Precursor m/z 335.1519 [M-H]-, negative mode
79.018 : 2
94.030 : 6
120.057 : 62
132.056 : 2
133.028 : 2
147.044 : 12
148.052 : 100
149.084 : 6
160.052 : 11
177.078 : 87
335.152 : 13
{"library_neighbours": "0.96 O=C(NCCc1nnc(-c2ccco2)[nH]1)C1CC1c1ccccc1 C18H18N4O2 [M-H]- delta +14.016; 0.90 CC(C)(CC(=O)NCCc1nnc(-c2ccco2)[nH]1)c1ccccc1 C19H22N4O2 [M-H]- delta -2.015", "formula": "C19H20N4O2", "groups": "amide; benzene ring; furan", "smiles": "Cc1ccccc1C1CC1C(=O)NCCc1nnc(-c2ccco2)[nH]1", "instrument": "Bruker timsTOF Pro 2", "collision_energy": "40 eV", "ccs": "185.5"}
